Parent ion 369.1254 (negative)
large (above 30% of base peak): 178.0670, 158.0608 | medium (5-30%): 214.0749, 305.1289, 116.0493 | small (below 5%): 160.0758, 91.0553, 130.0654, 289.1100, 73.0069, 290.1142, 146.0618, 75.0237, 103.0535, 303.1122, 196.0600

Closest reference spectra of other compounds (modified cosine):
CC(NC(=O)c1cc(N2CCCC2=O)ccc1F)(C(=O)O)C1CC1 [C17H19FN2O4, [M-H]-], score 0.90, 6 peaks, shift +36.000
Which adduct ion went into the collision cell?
[M-H]-
Exact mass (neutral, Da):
370.1329
Formulas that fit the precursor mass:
C20H19FN2O4 (-0.6 ppm), C15H20ClFN6O2 (+1.7 ppm), C21H20F2N2S (+3.1 ppm), C12H20F2N4O7 (+7.2 ppm); 105 CHNOPSFCl formulas within 10 ppm
What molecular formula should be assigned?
C20H19FN2O4
Suggested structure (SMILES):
O=C(NC(Cc1ccccc1)C(=O)O)c1cc(N2CCCC2=O)ccc1F
Which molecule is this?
(2R)-2-{[2-fluoro-5-(2-oxopyrrolidin-1-yl)phenyl]formamido}-3-phenylpropanoic acid
Which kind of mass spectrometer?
Bruker timsTOF Pro 2
Energy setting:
40 eV
Collision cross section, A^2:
260.6
